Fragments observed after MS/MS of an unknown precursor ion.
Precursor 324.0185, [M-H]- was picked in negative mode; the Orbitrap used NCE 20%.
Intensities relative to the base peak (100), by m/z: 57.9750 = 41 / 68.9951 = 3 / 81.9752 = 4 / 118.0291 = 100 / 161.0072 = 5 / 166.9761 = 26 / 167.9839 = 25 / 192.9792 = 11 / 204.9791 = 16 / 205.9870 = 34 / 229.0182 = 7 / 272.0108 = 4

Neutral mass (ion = [M-H]-): 324.0185 + 1.0073 = 325.0258 Da.
Taking C12H6F3N5OS from the 44 candidates at 5 ppm (+3.9 ppm error, RDBE 11).
Annotated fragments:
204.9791 C5F3N4S-, loss of C7H5NO
192.9792 C4F3N4S-, loss of C8H5NO
118.0291 C7H4NO-, loss of C5HF3N4S
68.9951 CF3-, loss of C11H5N5OS
Portions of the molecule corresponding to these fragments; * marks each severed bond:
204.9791 *Cc1nn2c(C(F)(F)F)nnc2s1
192.9792 *c1nn2c(C(F)(F)F)nnc2s1
118.0291 *c1noc2ccccc12
68.9951 *C(F)(F)F
Answer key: 3-{[3-(trifluoromethyl)[1,2,4]triazolo[3,4-b][1,3,4]thiadiazol-6-yl]methyl}-1,2-benzisoxazole (C12H6F3N5OS); SMILES FC(F)(F)c1nnc2sc(Cc3noc4ccccc34)nn12
